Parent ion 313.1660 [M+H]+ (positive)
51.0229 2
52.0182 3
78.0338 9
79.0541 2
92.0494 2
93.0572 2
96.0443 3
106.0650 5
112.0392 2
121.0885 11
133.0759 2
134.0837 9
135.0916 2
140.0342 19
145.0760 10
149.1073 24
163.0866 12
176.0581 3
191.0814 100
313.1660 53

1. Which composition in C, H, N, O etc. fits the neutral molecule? C17H20N4O2
2. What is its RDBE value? 10
3. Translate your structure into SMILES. CCc1cc(N2CCN(c3ccc(C(=O)O)cn3)CC2)ccn1
4. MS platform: Orbitrap ID-X, MSn scans merged into one pseudo-MS2
5. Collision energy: NCE 20/40/45/60 merged
